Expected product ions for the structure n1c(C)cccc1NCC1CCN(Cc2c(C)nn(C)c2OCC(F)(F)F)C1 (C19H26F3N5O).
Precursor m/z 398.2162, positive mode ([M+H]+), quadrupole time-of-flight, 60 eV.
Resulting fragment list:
[81.045, 3]; [95.061, 21]; [96.045, 6]; [123.056, 63]; [124.064, 100]; [207.074, 41]
